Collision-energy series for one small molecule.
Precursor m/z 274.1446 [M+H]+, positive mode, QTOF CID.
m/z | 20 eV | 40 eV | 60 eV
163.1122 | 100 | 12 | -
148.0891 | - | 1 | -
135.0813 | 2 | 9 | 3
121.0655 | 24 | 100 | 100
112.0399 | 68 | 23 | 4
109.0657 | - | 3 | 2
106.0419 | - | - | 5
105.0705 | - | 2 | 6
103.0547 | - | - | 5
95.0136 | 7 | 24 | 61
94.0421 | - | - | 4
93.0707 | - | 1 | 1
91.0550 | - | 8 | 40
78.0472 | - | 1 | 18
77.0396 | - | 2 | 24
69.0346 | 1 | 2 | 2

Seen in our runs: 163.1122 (C11H15O+) tops the low-energy scan, 121.0655 (C8H9O+) tops the high-energy scan.
Q: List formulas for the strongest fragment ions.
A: 163.1122 C11H15O+, 121.0655 C8H9O+, 112.0399 C5H6NO2+, 95.0136 C5H3O2+, 91.0550 C7H7+, 78.0472 C6H6+, 77.0396 C6H5+
Q: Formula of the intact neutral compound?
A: C16H19NO3
Q: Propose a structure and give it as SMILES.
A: COc1ccc(CC(C)(C)NC(=O)c2ccoc2)cc1
